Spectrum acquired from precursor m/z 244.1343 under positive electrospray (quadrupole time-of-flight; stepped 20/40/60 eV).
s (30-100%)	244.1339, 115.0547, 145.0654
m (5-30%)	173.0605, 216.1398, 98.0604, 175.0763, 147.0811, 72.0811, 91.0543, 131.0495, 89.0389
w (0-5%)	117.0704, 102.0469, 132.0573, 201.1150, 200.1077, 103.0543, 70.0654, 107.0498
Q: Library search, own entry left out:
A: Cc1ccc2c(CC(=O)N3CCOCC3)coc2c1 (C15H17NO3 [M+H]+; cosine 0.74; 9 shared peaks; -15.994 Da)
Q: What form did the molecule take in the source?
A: [M+H-NH3]+
Q: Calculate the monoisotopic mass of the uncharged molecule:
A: 260.1525
Q: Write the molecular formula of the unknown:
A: C15H20N2O2
Q: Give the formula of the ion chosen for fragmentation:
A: C15H18NO2+
Q: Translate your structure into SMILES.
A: COc1cccc2c1CCC2(N)C(=O)N1CCCC1
